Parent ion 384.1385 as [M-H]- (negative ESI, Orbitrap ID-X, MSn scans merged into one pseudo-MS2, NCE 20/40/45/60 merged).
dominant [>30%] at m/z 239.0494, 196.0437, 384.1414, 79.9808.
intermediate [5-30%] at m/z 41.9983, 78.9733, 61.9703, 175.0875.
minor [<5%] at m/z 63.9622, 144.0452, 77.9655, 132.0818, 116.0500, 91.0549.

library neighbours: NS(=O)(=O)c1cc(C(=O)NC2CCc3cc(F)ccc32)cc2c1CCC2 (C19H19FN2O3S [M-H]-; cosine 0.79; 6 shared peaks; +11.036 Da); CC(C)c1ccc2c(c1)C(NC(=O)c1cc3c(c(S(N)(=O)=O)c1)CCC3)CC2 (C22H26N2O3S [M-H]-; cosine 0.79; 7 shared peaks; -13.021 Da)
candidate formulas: C20H23N3O3S (-0.6 ppm), C14H29Cl2N5OS (-3.1 ppm), C17H21F6NO2 (-4.9 ppm); 53 CHNOPSFCl formulas within 5 ppm
formula: C20H23N3O3S
fragments: 239.0494 C10H11N2O3S-, 196.0437 C9H10NO2S-, 79.9808 H2NO2S-
smiles: CN1Cc2ccccc2C(NC(=O)c2cc3c(c(S(N)(=O)=O)c2)CCC3)C1
name: N-(2-methyl-1,2,3,4-tetrahydroisoquinolin-4-yl)-7-sulfamoyl-2,3-dihydro-1H-indene-5-carboxamide
